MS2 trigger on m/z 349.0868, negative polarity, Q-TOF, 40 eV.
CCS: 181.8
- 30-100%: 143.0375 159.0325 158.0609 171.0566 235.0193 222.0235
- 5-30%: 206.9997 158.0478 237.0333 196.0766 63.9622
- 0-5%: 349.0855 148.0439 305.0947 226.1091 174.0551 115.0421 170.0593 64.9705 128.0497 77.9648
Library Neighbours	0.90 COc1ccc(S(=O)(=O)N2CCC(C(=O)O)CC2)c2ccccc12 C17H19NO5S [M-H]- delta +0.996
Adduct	[M-H]-
Neutral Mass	350.0936
Formula	C16H18N2O5S
Precursor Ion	C16H17N2O5S-
Fragments	235.0193 C10H7N2O3S-; 222.0235 C10H8NO3S-; 158.0609 C10H8NO-
Smiles	COc1ccc(S(=O)(=O)N2CCC(C(=O)O)CC2)c2ncccc12
